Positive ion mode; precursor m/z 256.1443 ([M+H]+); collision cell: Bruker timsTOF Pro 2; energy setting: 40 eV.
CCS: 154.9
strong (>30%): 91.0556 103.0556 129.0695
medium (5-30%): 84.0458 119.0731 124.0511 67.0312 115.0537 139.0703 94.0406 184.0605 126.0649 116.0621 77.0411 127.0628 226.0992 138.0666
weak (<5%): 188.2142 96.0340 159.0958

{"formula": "C15H17N3O", "smiles": "COc1ccnc(NCC2(c3ccccc3)CC2)n1"}
